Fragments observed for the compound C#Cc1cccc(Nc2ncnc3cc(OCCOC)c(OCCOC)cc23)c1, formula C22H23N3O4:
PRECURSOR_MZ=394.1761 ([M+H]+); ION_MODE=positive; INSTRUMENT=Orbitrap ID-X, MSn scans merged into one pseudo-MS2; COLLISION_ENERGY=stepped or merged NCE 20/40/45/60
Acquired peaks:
# INTENSE (> 30 %)
278.092,394.176
# MODERATE (5–30 %)
91.054,119.049,161.034,250.097,276.077,336.134
